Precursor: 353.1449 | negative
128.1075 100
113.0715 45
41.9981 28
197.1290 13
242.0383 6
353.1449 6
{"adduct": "[M-H]-", "neutral_mass": "354.1510", "candidate_formulas": "C20H28Cl2O (+1.3 ppm), C10H23ClN8O4 (-2.5 ppm), C17H27N2O2PS (-2.6 ppm), C18H24ClFN2O2 (+3.2 ppm), C8H22ClF3N8O2 (+4.4 ppm); 30 CHNOPSFCl formulas within 5 ppm", "formula": "C18H24ClFN2O2", "fragments": "197.1290 C10H17N2O2-; 128.1075 C7H14NO-; 113.0715 C5H9N2O-; 41.9981 CNO-", "diagnostic_ions": "41.9981 = cyanate", "smiles": "c1cc(F)c(Cl)cc1C1CC(NC(=O)N(C)CC2(O)CCCC2)C1", "name": "3-[3-(3-chloro-4-fluorophenyl)cyclobutyl]-1-[(1-hydroxycyclopentyl)methyl]-1-methylurea", "instrument": "Orbitrap ID-X", "collision_energy": "NCE 30%"}
